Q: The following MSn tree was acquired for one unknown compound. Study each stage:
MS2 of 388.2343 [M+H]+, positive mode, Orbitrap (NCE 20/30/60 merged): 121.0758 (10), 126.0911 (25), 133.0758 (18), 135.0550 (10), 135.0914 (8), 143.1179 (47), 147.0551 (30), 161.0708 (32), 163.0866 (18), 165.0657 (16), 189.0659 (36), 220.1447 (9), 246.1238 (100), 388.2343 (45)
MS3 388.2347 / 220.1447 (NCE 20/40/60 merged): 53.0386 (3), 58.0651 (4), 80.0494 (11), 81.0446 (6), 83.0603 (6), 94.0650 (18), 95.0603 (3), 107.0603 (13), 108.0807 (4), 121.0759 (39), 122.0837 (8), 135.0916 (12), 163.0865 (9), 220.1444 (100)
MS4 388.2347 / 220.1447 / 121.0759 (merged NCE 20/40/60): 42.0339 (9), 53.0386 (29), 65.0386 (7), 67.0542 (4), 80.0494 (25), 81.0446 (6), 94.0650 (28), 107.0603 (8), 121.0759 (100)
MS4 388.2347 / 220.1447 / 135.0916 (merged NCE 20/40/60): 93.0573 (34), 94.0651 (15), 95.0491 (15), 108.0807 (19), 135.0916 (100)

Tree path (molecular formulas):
C20H30N5O3+, minus C8H12N2O2 gives C12H18N3O+, minus C5H9NO gives C7H9N2+
C20H30N5O3+, minus C8H12N2O2 gives C12H18N3O+, minus C4H7NO gives C8H11N2+
- Elemental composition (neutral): C20H29N5O3
- SMILES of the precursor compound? Cn1cncc1C1C(C(=O)N2CCCC(CC(N)=O)C2)CCC(=O)N1C1CC1
